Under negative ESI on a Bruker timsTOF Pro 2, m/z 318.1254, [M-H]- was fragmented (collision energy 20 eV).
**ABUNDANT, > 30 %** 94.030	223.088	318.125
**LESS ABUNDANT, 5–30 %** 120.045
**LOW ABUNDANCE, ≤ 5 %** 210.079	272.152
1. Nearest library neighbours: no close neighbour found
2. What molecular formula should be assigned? C19H17N3O2
3. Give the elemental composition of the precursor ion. C19H16N3O2-
4. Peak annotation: 223.088 C14H11N2O-; 120.045 C7H6NO-; 94.030 C5H4NO-
5. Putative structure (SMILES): O=C(NC(Cn1ccccc1=O)c1ccccc1)c1ccncc1
6. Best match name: N-[2-(2-oxo-1,2-dihydropyridin-1-yl)-1-phenylethyl]pyridine-4-carboxamide
